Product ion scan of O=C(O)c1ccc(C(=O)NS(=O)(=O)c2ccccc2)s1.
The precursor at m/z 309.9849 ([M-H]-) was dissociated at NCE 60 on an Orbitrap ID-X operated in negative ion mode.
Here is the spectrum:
above 30% of base peak: m/z 82.9955 126.9852
5-30%: m/z 56.9799
below 5%: m/z 92.9976 156.0118
